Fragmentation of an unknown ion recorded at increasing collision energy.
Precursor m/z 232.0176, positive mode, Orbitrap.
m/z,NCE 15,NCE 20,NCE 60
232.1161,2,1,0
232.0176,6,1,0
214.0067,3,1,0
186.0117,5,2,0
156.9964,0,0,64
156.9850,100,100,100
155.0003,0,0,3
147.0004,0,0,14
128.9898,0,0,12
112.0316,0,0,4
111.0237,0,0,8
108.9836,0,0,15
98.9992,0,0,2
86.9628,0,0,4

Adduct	[M+H]+
Formula	C9H7ClFNO3
Smiles	O=C(O)CNC(=O)c1c(F)cccc1Cl
